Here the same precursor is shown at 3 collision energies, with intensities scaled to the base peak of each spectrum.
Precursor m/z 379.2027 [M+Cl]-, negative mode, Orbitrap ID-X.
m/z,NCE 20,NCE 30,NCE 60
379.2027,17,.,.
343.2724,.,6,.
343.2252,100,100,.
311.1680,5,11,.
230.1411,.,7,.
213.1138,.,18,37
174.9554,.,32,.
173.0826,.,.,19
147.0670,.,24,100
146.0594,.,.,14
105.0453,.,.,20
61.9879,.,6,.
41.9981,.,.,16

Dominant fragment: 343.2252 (C18H27N6O-) at low energy, 147.0670 (C7H7N4-) at high energy.
Based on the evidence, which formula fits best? C18H28N6O
Structure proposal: c1nc(NC2CC(CNC(=O)CN(CC)CC)C2)c2[nH]c(C)cc2n1
Compound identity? 2-(diethylamino)-N-{[3-({6-methyl-5H-pyrrolo[3,2-d]pyrimidin-4-yl}amino)cyclobutyl]methyl}acetamide
